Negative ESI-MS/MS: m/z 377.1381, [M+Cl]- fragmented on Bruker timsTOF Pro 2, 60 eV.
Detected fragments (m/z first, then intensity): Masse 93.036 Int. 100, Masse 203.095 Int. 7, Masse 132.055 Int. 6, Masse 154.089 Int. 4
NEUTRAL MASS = 342.1692
FORMULA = C18H22N4O3
FRAGMENTS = 203.095 C10H11N4O-; 154.089 C8H12NO2-; 93.036 C6H5O-
SMILES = O=C(NCc1nc(COc2ccccc2)n[nH]1)C1CC12CCOCC2
NAME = N-{[3-(phenoxymethyl)-1H-1,2,4-triazol-5-yl]methyl}-6-oxaspiro[2.5]octane-1-carboxamide
